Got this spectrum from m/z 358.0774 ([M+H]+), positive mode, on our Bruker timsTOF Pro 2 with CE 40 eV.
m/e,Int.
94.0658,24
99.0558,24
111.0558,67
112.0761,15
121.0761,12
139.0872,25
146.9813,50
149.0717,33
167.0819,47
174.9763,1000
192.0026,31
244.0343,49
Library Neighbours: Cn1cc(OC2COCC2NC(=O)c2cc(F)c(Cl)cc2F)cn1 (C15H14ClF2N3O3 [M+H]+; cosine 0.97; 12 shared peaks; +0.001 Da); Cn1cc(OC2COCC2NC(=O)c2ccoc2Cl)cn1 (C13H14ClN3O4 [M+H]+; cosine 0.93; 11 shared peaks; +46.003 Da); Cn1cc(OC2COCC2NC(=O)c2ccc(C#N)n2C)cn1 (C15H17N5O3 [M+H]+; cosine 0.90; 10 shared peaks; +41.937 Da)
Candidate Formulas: C18H16ClN3OS (-0.4 ppm), C15H14ClF2N3O3 (+2.7 ppm), C16H21ClNO2PS (-5.0 ppm), C14H11F4N5S (+8.4 ppm); 121 CHNOPSFCl formulas within 10 ppm
Formula: C15H14ClF2N3O3
Precursor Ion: C15H15ClF2N3O3+
Fragments: 174.9763 C7H2ClF2O+, 146.9813 C6H2ClF2+, 111.0558 C5H7N2O+
Smiles: Cn1cc(OC2COCC2NC(=O)c2ccc(F)c(Cl)c2F)cn1
Name: 3-chloro-2,4-difluoro-N-[(3S,4S)-4-[(1-methyl-1H-pyrazol-4-yl)oxy]oxolan-3-yl]benzamide
